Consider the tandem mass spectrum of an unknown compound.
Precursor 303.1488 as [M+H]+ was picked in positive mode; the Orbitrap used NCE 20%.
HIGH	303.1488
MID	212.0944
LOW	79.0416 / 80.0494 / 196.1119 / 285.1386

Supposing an [M+H]+ ion, M works out to 303.1488 - 1.0073 = 302.1415 Da.
Note: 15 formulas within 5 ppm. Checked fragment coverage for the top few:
C10H16F2N8O 0.0 ppm, 100%
C12H22N4O3S +0.9 ppm, 100%
C20H18N2O -1.3 ppm, 100%
C12H20ClFN6 -2.2 ppm, 92%
Fragment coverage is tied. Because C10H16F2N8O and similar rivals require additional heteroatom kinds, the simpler C20H18N2O is chosen (-1.3 ppm; RDBE 13).
Annotated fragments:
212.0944 C13H12N2O+, loss of C7H7
196.1119 C14H14N+, loss of C6H5NO
79.0416 C5H5N+, loss of C15H14NO
Putative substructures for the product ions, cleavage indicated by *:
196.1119 *N(Cc1ccccc1)c1ccc(C)cc1
79.0416 *c1ccncc1
Top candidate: N-benzyl-N-(4-methylphenyl)pyridine-4-carboxamide, C20H18N2O, SMILES Cc1ccc(N(Cc2ccccc2)C(=O)c2ccncc2)cc1
